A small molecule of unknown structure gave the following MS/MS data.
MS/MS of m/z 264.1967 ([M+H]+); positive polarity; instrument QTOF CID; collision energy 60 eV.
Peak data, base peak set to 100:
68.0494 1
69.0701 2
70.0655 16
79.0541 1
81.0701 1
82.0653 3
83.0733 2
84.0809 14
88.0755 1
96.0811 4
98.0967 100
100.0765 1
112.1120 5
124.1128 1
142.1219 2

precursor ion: C16H26NO2+
fragments: 112.1120 C7H14N+, 98.0967 C6H12N+, 96.0811 C6H10N+, 84.0809 C5H10N+, 70.0655 C4H8N+
diagnostic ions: 84.0809 = tetrahydropyridinium (piperidine type)
formula: C16H25NO2
rdbe: 5
groups: alcohol, tertiary amine, benzene ring, piperidine
smiles: Cc1cccc(C)c1OC1CCN(CCCO)CC1
